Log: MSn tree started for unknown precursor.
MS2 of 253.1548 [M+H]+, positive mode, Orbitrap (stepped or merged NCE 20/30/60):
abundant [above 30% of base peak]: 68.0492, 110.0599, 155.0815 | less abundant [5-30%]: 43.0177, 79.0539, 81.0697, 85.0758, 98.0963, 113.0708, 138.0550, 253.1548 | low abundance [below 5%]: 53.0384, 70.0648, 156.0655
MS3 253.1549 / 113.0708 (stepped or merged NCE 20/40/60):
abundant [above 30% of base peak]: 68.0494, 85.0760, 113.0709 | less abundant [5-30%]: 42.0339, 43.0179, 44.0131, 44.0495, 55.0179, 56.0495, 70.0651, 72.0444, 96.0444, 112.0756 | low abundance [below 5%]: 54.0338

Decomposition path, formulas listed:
C13H21N2O3+, minus C8H12O2 gives C5H9N2O+
1. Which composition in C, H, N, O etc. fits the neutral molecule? C13H20N2O3
2. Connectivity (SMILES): Cc1noc(C)c1CC(=O)NC1(CO)CCCC1
